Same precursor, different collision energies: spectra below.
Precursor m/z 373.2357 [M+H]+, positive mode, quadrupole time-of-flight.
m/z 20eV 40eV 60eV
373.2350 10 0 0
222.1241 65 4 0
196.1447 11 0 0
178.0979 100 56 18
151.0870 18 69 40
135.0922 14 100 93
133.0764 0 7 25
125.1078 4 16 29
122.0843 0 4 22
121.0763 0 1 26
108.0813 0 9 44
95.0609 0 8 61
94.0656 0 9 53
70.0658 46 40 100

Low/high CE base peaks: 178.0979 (C9H12N3O+) / 70.0658 (C4H8N+).
Question: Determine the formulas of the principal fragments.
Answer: 222.1241 C11H16N3O2+; 196.1447 C10H18N3O+; 178.0979 C9H12N3O+; 151.0870 C8H11N2O+; 135.0922 C8H11N2+; 133.0764 C8H9N2+; 125.1078 C7H13N2+; 122.0843 C7H10N2+
Question: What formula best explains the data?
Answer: C19H28N6O2
Question: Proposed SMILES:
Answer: CC(NC(=O)N1CCCC1c1cnn(C)c1)c1nc(C2CCCCC2)no1
